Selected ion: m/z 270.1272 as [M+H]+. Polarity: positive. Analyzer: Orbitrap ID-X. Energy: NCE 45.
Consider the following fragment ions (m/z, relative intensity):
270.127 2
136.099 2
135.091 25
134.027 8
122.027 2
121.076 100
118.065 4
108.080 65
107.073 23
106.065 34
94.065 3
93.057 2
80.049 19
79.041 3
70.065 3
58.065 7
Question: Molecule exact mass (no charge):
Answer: 269.1198
Question: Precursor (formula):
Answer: C12H20N3O2S+
Question: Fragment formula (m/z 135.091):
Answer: C8H11N2+
Question: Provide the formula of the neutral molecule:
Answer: C12H19N3O2S
Question: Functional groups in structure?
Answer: sulfonamide, pyridine, pyrrolidine
Question: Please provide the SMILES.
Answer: CC(c1cccnc1)N(C)S(=O)(=O)N1CCCC1
